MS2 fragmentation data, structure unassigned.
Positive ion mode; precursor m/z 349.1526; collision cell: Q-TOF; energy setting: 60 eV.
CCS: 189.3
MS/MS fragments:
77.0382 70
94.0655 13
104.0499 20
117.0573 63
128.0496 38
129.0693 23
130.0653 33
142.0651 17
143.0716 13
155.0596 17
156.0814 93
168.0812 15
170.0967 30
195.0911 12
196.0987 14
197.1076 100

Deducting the [M+Na]+ adduct from the precursor gives 349.1526 - 22.9892 = 326.1634 Da.
With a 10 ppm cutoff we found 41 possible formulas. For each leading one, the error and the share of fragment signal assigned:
C19H22N2O3 +1.0 ppm, 100%
C17H19FN6 -6.6 ppm, 100%
C15H18N8O +9.3 ppm, 100%
No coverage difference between C19H22N2O3 and C17H19FN6 was observed; formula = C19H22N2O3 (+1.0 ppm, RDBE 10).
Given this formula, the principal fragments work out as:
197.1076 C13H13N2+, loss of C6H9NaO3
168.0812 C12H10N+, loss of C7H12NNaO3
143.0716 C7H11O3+, loss of C12H11N2Na
104.0499 C7H6N+, loss of C12H16NNaO3
77.0382 C6H5+, loss of C13H17N2NaO3; phenyl
Structural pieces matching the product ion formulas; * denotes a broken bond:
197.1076 *Cc1nn(-c2ccccc2)c2c1CCC2
143.0716 *COC(=O)C1(O)CCCC1
77.0382 *c1ccccc1
Result: {1-phenyl-1H,4H,5H,6H-cyclopenta[c]pyrazol-3-yl}methyl 1-hydroxycyclopentane-1-carboxylate | C19H22N2O3 | c12c(COC(=O)C3(O)CCCC3)nn(-c3ccccc3)c1CCC2
Alternative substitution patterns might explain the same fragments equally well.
